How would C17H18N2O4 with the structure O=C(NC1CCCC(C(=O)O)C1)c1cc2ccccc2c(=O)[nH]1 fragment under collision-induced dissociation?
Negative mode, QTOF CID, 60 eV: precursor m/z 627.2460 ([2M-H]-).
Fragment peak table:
+ [≤ 5 %]:
168.0705 [C11H8N2-]	187.0541
++ [5–30 %]:
168.0651 [C8H10NO3-]	269.1304 [C16H17N2O2-]
+++ [> 30 %]:
144.0458 [C9H6NO-]	295.1101 [C17H15N2O3-]	313.1193 [C17H17N2O4-]
CCS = 238.9
